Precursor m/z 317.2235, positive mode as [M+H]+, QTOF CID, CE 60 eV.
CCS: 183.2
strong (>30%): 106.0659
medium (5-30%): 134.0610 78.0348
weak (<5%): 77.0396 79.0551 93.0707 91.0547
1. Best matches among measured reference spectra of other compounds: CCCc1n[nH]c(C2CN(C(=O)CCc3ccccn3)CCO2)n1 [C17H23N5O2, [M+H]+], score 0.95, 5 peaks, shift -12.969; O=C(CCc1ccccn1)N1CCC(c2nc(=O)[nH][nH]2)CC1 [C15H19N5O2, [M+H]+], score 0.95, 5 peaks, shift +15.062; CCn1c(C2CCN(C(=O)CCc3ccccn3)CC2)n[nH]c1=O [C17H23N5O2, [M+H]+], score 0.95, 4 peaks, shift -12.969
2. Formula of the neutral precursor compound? C19H28N2O2
3. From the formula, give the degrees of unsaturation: 7
4. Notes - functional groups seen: amide, pyridine
5. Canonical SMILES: CCOC1CC(NC(=O)CCc2ccccn2)C12CCCCC2
